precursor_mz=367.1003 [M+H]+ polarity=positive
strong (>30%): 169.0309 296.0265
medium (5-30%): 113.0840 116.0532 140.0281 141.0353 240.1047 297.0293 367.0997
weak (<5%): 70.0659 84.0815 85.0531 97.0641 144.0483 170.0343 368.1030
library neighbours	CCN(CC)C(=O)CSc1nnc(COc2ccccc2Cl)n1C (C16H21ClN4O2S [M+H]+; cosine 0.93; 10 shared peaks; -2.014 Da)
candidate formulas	C11H19N4O8P (-2.8 ppm), C16H19ClN4O2S (+3.5 ppm), C9H18F3N4O6P (+3.9 ppm); 141 CHNOPSFCl formulas within 10 ppm
formula	C16H19ClN4O2S
precursor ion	C16H20ClN4O2S+
fragments	296.0265 C12H11ClN3O2S+, 140.0281 C5H6N3S+, 116.0532 C5H10NS+
diagnostic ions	70.0659 = pyrrolinium (proline/pyrrolidine immonium)
groups	amide, thioether, benzene ring, pyrrolidine, aryl chloride
smiles	C1CCCN1C(=O)CSc1nnc(COc2ccccc2Cl)n1C
instrument	Bruker timsTOF Pro 2
collision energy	stepped 20/40/60 eV
ccs	186.7
